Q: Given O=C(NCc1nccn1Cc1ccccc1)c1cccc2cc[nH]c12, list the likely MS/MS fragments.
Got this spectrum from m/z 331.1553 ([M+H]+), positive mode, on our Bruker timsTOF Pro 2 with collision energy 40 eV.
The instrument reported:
Mass: 91.054, 144.045, 116.050, 171.092, 234.092, 206.097, 80.050, 81.045, 159.092
height: 100, 61, 24, 18, 15, 6, 5, 3, 2
CCS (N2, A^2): 180.1
